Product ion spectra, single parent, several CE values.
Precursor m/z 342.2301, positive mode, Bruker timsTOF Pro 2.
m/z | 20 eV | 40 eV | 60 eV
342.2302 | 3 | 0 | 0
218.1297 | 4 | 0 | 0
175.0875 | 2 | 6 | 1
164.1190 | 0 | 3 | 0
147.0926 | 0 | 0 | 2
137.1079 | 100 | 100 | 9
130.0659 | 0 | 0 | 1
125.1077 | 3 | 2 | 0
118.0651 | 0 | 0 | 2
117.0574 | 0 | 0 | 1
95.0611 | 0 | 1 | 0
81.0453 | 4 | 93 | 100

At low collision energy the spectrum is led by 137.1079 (C8H13N2+); at high energy, 81.0453 (C4H5N2+) takes over.
{"adduct": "[M+H]+", "fragments": "137.1079 C8H13N2+, 81.0453 C4H5N2+", "formula": "C19H27N5O", "smiles": "CC(C)Cn1cc(CNCC2CC(=O)N(C)C2c2cccnc2)cn1"}
